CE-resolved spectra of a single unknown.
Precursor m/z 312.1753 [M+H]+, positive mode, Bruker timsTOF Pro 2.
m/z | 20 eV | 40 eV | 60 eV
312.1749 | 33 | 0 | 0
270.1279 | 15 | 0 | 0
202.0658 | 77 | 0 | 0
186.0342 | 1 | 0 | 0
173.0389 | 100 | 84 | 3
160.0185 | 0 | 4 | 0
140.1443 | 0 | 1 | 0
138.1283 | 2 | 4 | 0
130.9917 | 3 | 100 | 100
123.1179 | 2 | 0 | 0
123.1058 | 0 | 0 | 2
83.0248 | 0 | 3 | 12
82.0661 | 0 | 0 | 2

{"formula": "C15H25N3O2S", "smiles": "CC(C)n1cc(S(=O)(=O)N2CC=C(C(C)(C)C)CC2)cn1"}
